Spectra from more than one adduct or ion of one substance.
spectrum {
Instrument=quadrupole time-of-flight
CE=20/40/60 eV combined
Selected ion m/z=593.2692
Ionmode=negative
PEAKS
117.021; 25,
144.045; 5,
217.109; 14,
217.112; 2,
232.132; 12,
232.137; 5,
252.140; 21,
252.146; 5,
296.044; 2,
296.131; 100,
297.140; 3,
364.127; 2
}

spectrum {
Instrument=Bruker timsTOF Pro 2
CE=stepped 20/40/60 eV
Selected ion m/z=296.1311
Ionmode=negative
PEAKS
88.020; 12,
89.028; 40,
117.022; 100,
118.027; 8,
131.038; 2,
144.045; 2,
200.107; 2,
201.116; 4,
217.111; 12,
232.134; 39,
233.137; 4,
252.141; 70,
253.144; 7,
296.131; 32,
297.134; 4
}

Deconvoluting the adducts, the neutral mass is 297.1382 from 593.2692 as [2M-H]-, 297.1384 from 296.1311 as [M-H]-.
{"formula": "C15H20FNO4", "fragments": "from the [2M-H]- precursor, 296.131 C15H19FNO4-", "smiles": "COC(CNC(=O)c1ccc(C(=O)O)cc1F)C(C)(C)C", "name": "3-fluoro-4-[(2-methoxy-3,3-dimethylbutyl)carbamoyl]benzoic acid"}
